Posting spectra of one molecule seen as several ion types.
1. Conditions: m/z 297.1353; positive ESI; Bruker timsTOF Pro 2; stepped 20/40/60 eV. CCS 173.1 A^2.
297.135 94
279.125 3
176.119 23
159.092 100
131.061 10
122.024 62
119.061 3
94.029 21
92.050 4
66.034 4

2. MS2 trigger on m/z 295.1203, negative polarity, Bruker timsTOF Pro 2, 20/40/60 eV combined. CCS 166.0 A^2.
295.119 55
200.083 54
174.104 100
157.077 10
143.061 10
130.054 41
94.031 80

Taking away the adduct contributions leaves 296.1280 from 297.1353 as [M+H]+; 296.1276 from 295.1203 as [M-H]-.
What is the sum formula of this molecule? C16H16N4O2
Major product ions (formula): from the [M+H]+ precursor, 176.119 C10H14N3+, 159.092 C10H11N2+, 131.061 C8H7N2+, 122.024 C6H4NO2+, 94.029 C5H4NO+
Enter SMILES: O=C(NCCCc1nc2ccccc2[nH]1)c1ccc(O)nc1
